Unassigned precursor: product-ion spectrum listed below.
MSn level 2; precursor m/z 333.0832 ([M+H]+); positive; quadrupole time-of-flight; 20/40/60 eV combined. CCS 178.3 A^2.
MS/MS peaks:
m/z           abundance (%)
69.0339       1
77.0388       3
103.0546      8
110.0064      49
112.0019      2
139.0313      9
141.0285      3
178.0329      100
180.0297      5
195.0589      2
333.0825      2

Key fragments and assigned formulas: 178.0329 C9H8NOS+, 139.0313 C8H8Cl+, 103.0546 C8H7+. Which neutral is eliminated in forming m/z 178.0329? C8H10ClN. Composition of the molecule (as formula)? C17H17ClN2OS. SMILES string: Cc1oc(-c2cccs2)nc1CNC(C)c1ccccc1Cl. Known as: [1-(2-chlorophenyl)ethyl]({[5-methyl-2-(thiophen-2-yl)-1,3-oxazol-4-yl]methyl})amine.
